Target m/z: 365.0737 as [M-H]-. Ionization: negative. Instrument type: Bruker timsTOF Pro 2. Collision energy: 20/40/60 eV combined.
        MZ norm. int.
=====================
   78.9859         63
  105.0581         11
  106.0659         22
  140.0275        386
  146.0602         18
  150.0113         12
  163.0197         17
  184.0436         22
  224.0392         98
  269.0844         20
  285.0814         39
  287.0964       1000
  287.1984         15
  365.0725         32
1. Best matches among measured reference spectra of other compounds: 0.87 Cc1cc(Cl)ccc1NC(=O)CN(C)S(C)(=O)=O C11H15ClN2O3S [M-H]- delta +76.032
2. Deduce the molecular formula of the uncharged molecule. C17H19ClN2O3S
3. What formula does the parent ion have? C17H18ClN2O3S-
4. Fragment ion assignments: 287.0964 C16H16ClN2O-, 224.0392 C10H10NO3S-, 140.0275 C7H7ClN-
5. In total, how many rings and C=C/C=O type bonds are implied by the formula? 9
6. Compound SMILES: Cc1ccc(N(CC(=O)Nc2ccc(Cl)cc2C)S(C)(=O)=O)cc1
